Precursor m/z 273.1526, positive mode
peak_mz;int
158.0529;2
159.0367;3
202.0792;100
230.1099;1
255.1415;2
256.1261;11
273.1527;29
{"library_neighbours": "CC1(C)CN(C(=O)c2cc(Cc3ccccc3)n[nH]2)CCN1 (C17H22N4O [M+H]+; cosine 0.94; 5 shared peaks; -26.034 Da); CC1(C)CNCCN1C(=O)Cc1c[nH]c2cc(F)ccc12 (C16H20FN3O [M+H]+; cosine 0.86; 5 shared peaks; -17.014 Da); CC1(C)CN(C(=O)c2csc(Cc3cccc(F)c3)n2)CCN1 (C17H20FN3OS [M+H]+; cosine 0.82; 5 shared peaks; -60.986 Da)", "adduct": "[M+H]+", "formula": "C12H18F2N4O", "precursor_ion": "C12H19F2N4O+", "name": "1-[5-(difluoromethyl)-1-methyl-1H-pyrazole-3-carbonyl]-2,2-dimethylpiperazine", "smiles": "Cn1nc(C(=O)N2CCNCC2(C)C)cc1C(F)F", "instrument": "Bruker timsTOF Pro 2", "collision_energy": "20 eV", "ccs": "165.5"}
